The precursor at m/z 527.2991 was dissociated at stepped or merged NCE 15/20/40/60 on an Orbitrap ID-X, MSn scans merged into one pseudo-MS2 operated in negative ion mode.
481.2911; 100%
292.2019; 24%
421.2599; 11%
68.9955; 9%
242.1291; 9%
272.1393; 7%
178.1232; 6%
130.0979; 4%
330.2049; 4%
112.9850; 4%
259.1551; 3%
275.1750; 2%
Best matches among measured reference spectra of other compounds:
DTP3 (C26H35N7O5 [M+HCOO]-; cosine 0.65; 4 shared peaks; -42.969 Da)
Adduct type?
[M+HCOO]-
Candidate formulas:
C34H42S (+0.4 ppm), C26H38N6O3 (+0.7 ppm), C21H47ClN6S2 (+3.5 ppm), C19H43FN8OS2 (+4.9 ppm); 50 CHNOPSFCl formulas within 5 ppm
Empirical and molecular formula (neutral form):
C26H38N6O3
Product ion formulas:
481.2911 C26H37N6O3-, 421.2599 C25H33N4O2-, 292.2019 C16H26N3O2-, 272.1393 C15H18N3O2-, 242.1291 C14H16N3O-, 178.1232 C11H16NO-
Name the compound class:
Amino acids, peptides, and analogues
Output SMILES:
NC(=O)C(Cc1ccccc1)NC(=O)C(CCCN=C(N)N)NC(=O)C12CC3CC(CC(C3)C1)C2
